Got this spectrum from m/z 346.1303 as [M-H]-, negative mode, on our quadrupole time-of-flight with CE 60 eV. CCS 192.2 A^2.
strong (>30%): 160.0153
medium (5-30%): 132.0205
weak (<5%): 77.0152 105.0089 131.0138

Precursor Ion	C19H16N5O2-
Fragments	160.0153 C7H2N3O2-; 132.0205 C6H2N3O-
Formula	C19H17N5O2
Smiles	Cc1noc2ncc(NC(=O)c3ccc(N4CCCC4)c(C#N)c3)cc12
